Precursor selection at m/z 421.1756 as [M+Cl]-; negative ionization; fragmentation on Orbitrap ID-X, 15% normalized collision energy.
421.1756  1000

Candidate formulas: C19H26N6O3 (-1.1 ppm), C13H27N10O2P (+1.5 ppm), C17H36FO4PS (+1.6 ppm), C19H29ClF2N4 (+3.4 ppm); 39 CHNOPSFCl formulas within 5 ppm. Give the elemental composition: C19H26N6O3. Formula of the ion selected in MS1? C19H26ClN6O3-.
